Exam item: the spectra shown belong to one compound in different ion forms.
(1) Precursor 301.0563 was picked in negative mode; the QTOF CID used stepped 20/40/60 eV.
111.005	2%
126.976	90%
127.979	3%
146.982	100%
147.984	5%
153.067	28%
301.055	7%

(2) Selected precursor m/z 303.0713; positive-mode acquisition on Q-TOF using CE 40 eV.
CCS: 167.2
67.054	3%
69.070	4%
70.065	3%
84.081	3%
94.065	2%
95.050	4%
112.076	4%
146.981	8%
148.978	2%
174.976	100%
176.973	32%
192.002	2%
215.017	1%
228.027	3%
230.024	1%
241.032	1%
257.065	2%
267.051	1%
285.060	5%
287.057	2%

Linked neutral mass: 302.0636 from 301.0563 as [M-H]-, 302.0640 from 303.0713 as [M+H]+
- Which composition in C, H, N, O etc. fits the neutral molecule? C13H13ClF2N2O2
- Fragment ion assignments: from the [M-H]- precursor, 153.067 C7H9N2O2-; 146.982 C6H2ClF2-; 126.976 C6HClF-
- Structure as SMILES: O=C1CCCC(CNC(=O)c2cc(F)c(Cl)cc2F)N1
